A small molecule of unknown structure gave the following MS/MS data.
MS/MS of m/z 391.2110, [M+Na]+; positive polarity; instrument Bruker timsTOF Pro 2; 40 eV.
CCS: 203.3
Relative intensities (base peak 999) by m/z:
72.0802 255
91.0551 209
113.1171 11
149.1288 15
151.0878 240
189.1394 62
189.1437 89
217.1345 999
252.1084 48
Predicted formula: C21H28N4O2
Substructures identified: lactam, tertiary amine, benzene ring
Structure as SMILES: CN(Cc1noc(C2CCCCC2)n1)C1CCN(Cc2ccccc2)C1=O
